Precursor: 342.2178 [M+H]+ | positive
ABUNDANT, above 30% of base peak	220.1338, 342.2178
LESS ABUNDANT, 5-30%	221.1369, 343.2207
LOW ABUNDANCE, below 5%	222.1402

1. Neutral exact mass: 341.2103
2. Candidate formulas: C11H29FN7O2P (+0.3 ppm), C12H29ClFN7O (-0.3 ppm), C20H27N3O2 (+0.6 ppm), C17H31ClF3N (+2.4 ppm), C17H31N3O2S (-9.3 ppm); 27 CHNOPSFCl formulas within 10 ppm
3. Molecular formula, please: C20H27N3O2
4. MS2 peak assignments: 220.1338 C13H18NO2+
5. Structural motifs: methoxy; secondary amine; aniline nitrogen; benzene ring; pyridine; piperidine
6. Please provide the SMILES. COc1cc(OC)cc(N2CCC(NC(C)c3ccccn3)CC2)c1
7. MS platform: Bruker timsTOF Pro 2
8. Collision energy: 20 eV
9. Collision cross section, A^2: 183.8
